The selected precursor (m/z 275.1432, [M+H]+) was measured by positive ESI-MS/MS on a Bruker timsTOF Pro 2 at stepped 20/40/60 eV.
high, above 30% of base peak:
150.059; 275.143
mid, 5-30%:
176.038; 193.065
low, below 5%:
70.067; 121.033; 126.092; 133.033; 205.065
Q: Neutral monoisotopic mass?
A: 274.1351
Q: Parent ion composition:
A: C12H23N2O3S+
Q: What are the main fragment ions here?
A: 193.065 C6H13N2O3S+, 176.038 C6H10NO3S+, 150.059 C5H12NO2S+
Q: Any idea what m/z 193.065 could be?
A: C6H13N2O3S+
Q: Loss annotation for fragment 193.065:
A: C6H10
Q: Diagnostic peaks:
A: 70.067 = pyrrolinium (proline/pyrrolidine immonium)
Q: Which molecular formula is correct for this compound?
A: C12H22N2O3S
Q: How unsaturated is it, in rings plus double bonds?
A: 3
Q: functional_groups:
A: sulfone; urea; pyrrolidine; prenyl
Q: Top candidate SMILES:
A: CC(C)=CCCNC(=O)N1CCC(S(C)(=O)=O)C1
Q: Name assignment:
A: 3-methanesulfonyl-N-(4-methylpent-3-en-1-yl)pyrrolidine-1-carboxamide
